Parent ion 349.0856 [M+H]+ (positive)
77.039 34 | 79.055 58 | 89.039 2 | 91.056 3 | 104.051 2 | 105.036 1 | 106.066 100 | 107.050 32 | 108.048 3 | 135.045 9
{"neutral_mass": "348.0780", "formula": "C16H16N2O5S", "smiles": "Cc1cc(C(=O)O)ccc1S(=O)(=O)NC(C(N)=O)c1ccccc1", "instrument": "Bruker timsTOF Pro 2", "collision_energy": "60 eV", "ccs": "181.7"}
